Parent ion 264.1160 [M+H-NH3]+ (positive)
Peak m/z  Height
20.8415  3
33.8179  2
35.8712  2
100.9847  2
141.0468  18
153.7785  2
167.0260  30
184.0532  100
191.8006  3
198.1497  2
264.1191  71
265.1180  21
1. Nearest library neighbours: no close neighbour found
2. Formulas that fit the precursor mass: C12H24O5S (+3.0 ppm), C15H21ClN2O (+3.7 ppm), C10H18F6N2 (-7.7 ppm); 18 CHNOPSFCl formulas within 10 ppm
3. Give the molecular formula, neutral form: C15H21ClN2O
4. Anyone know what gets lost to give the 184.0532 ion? C6H8
5. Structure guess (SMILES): Cc1cc(Cl)c(C(=O)NC2CCC(CN)C2)cc1C
6. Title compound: N-[3-(aminomethyl)cyclopentyl]-2-chloro-4,5-dimethylbenzamide
7. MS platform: Bruker timsTOF Pro 2
8. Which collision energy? 20 eV
9. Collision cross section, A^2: 159.7
